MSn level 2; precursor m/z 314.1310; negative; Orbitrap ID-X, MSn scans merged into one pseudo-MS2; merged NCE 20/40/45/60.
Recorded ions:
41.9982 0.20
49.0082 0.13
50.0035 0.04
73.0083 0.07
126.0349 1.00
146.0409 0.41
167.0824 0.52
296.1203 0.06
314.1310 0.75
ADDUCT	[M-H]-
FORMULA	C17H18FN3O2
SMILES	NC(=O)C1(NC(=O)c2cnc3ccc(F)cc3c2)CCCCC1
